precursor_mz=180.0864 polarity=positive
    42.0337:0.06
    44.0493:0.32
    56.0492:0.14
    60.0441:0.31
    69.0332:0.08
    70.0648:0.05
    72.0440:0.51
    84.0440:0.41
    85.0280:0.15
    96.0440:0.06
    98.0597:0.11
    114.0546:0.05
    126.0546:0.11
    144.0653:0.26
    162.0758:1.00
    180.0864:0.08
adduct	[M+H]+
candidate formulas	C6H13NO5 (-1.4 ppm)
formula	C6H13NO5
rdbe	1
class	Organic oxygen compounds / Organooxygen compounds
smiles	NC(C(O)C=O)C(O)C(O)CO
name	Kanosamine
instrument	Orbitrap ID-X
collision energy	merged NCE 15/20/60
